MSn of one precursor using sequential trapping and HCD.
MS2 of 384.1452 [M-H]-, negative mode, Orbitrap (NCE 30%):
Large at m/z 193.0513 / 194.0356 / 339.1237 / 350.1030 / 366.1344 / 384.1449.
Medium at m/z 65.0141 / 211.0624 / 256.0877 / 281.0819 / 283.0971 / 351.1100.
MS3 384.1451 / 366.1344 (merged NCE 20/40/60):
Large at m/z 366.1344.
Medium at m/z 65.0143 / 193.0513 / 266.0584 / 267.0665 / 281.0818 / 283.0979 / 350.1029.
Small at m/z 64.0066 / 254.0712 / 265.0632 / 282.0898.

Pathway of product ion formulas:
C22H18N5O2-, minus H2O gives C22H16N5O-
FORMULA	C22H19N5O2
SMILES	c1(C(=O)NC2CC2)ccc(C)c(-n2ncc(C(=O)c3cccc(C#N)c3)c2N)c1
NAME	Acumapimod
